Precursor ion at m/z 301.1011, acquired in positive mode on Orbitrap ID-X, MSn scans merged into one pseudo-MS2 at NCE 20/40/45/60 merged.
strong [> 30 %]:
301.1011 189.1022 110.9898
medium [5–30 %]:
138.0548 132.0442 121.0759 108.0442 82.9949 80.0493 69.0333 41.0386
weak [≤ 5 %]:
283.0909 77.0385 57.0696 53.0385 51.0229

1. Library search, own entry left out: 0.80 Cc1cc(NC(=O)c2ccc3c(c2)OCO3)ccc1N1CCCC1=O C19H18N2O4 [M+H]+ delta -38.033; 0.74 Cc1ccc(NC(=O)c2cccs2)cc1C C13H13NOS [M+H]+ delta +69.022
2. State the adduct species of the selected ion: [M+H]+
3. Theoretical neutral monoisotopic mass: 300.0932
4. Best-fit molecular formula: C16H16N2O2S
5. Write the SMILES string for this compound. Cc1cc(NC(=O)c2ccsc2)ccc1N1CCCC1=O
